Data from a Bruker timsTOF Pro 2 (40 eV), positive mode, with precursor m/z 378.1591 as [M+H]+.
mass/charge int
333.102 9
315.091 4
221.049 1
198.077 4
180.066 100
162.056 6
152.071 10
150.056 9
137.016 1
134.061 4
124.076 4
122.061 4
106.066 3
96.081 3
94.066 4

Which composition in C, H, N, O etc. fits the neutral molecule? C19H24ClN3O3. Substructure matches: amide, tertiary amine, benzene ring, aryl chloride. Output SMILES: CN(C)C(CNC(=O)c1coc(C2CCOCC2)n1)c1ccc(Cl)cc1.
